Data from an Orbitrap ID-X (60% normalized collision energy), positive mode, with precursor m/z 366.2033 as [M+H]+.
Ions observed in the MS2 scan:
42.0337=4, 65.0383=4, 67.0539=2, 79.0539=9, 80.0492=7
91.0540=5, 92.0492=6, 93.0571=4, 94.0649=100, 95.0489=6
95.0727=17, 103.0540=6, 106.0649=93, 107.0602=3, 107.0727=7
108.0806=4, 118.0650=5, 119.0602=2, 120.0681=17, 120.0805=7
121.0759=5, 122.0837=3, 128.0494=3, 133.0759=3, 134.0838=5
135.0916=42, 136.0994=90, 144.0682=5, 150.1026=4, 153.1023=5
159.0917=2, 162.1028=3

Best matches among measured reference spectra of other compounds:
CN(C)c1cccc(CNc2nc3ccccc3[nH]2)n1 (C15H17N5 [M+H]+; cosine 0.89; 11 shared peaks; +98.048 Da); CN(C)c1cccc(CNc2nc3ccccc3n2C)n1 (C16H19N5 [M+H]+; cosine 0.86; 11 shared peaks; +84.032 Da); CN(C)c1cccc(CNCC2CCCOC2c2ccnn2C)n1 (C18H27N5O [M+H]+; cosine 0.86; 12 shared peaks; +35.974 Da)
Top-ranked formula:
C19H23N7O
Substructure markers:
91.0540 = benzyl/tropylium
Compound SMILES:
Cc1nnnn1C(Cc1ccccc1)C(=O)NCc1cccc(N(C)C)n1
